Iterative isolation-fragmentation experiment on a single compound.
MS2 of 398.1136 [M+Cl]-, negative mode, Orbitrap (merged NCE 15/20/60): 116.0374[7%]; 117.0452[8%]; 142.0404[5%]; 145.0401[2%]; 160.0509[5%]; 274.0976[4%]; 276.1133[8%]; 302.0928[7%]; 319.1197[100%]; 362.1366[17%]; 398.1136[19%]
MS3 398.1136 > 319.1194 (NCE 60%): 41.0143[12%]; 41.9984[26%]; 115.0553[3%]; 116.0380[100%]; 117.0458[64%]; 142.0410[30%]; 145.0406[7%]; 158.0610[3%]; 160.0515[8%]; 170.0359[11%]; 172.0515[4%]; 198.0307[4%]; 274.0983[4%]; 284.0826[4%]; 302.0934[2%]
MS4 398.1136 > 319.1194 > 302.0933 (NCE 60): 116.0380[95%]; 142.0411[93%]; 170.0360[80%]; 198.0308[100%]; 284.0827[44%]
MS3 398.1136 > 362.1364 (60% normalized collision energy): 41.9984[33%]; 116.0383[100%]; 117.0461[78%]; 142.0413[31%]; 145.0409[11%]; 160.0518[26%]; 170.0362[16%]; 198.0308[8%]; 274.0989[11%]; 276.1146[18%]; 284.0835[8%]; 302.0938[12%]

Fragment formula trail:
C18H17ClN7O2- -(ClH)-> C18H16N7O2-
Anyone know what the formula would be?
C18H17N7O2
Report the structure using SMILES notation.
NC(=O)C1Cc2ccccc2CN1C(=O)c1cccc(-n2nnnc2N)c1
